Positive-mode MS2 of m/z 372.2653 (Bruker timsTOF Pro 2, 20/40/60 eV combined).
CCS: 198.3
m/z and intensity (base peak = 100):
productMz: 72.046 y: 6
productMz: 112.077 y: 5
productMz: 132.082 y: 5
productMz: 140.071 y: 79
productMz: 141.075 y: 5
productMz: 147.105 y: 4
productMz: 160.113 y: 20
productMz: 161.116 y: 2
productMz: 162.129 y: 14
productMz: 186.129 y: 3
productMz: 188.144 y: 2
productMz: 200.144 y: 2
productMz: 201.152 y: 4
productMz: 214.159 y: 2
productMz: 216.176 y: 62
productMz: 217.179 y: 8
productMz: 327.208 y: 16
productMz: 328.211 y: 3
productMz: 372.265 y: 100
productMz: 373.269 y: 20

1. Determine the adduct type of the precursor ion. [M+H]+
2. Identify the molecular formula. C22H33N3O2
3. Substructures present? amide; aniline nitrogen; benzene ring; piperidine
4. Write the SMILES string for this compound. O=C(NC1CCN(c2ccc(C(C)(C)C)cc2)CC1)C1CC1C(=O)N(C)C
